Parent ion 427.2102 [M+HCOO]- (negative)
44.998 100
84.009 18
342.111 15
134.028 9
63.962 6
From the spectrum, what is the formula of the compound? C20H26N6O2
Precursor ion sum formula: C21H27N6O4-
RDBE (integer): 11
functional_groups: alcohol; methoxy; secondary amine; nitrile; benzene ring; pyrrolidine; pyrimidine
Give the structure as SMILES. COc1ccc(CNCC2CC(O)CN2c2cc(N(C)C)ncn2)cc1C#N
Instrument: Orbitrap ID-X
Energy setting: stepped or merged NCE 15/20/60
